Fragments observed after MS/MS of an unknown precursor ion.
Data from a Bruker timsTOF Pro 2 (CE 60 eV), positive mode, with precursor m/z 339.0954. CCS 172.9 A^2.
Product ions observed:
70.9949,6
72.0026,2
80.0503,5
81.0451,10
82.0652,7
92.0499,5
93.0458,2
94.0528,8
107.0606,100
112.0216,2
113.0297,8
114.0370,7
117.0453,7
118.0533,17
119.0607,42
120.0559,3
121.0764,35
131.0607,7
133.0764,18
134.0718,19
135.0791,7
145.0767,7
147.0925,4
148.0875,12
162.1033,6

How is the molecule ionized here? [M+H]+. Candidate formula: C14H18N4O2S2. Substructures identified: sulfonamide; piperidine; thiazole; pyrimidine. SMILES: c1(C2CCN(S(=O)(=O)c3sc(C)nc3C)CC2)ncccn1.
